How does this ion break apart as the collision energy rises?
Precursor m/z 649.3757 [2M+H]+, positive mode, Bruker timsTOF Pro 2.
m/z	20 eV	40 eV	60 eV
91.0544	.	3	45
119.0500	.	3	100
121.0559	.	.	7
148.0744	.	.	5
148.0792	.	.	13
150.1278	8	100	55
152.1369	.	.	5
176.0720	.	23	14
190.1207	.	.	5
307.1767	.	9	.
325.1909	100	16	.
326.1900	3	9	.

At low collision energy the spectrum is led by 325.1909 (C20H25N2O2+); at high energy, 119.0500 (C8H7O+) takes over.
Q: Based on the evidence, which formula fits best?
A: C20H24N2O2
Q: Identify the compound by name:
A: 2-[(3-methylphenyl)formamido]-N-(4-phenylbutan-2-yl)acetamide
Q: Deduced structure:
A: Cc1cccc(C(=O)NCC(=O)NC(C)CCc2ccccc2)c1
